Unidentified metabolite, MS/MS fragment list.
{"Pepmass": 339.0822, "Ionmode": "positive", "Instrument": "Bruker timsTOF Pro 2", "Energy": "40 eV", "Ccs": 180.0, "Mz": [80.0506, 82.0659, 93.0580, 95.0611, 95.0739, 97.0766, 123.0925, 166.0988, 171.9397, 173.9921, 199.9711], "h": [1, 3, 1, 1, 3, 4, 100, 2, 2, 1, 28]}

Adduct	[M+H]+
Neutral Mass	338.0742
Precursor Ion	C14H20BrN4O+
Fragments	199.9711 C7H7BrNO+, 123.0925 C7H11N2+, 97.0766 C5H9N2+
Formula	C14H19BrN4O
Rdbe	7
Groups	amide; pyrazole; aryl bromide
Smiles	CCn1cc(Br)cc1C(=O)NC(C)c1cnn(C)c1C
Name	4-bromo-N-[1-(1,5-dimethyl-1H-pyrazol-4-yl)ethyl]-1-ethyl-1H-pyrrole-2-carboxamide
